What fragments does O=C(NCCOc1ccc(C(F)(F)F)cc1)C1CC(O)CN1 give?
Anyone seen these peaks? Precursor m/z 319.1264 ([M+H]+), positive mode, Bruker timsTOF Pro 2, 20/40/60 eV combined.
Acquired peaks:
68.050,8|86.060,100|139.087,3|157.098,7|279.115,20|319.127,62
Collision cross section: 166.1
